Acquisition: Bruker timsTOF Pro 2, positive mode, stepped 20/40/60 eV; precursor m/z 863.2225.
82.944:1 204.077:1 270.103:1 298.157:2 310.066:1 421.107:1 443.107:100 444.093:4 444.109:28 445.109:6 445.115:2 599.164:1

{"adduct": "[2M+Na]+", "formula": "C20H21FN2O5S"}
